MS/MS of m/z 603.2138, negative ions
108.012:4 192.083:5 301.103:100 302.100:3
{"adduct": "[2M-H]-", "formula": "C13H19FN2O3S", "fragments": "301.103 C13H18FN2O3S-, 192.083 C11H11FNO-, 108.012 C2H6NO2S-", "smiles": "CCNS(=O)(=O)C1CCN(Cc2cc(O)cc(F)c2)C1", "instrument": "Bruker timsTOF Pro 2", "collision_energy": "40 eV", "ccs": "229.7"}
